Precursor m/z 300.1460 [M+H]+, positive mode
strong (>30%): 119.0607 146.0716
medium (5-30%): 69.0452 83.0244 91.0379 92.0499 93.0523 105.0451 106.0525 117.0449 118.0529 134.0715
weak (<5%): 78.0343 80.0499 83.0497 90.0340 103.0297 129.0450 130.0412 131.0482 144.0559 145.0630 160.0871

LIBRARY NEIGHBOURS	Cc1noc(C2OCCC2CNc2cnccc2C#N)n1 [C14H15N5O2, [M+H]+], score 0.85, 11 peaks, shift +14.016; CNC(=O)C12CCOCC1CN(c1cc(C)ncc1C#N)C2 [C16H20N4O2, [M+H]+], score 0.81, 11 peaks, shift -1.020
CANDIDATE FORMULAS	C15H17N5O2 (+1.7 ppm), C11H22FNO7 (+2.3 ppm), C12H21ClF3N3 (+3.7 ppm), C12H23F2NO3S (+6.9 ppm), C8H22N5O5P (+9.6 ppm); 26 CHNOPSFCl formulas within 10 ppm
FORMULA	C15H17N5O2
GROUPS	nitrile; pyridine
SMILES	Cc1cc(NCC2CCOC2c2nc(C)no2)c(C#N)cn1
INSTRUMENT	Bruker timsTOF Pro 2
COLLISION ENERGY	60 eV
CCS	170.3
